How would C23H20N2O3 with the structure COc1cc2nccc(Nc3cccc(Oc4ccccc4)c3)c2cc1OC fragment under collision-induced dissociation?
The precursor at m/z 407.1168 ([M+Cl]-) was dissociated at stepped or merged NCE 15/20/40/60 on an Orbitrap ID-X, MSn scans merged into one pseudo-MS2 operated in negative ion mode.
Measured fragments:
strong (>30%): 341.092 [C21H13N2O3-] 371.139 [C23H19N2O3-]
medium (5-30%): 313.097 [C20H13N2O2-] 355.107 [C22H15N2O3-] 356.115 [C22H16N2O3-]
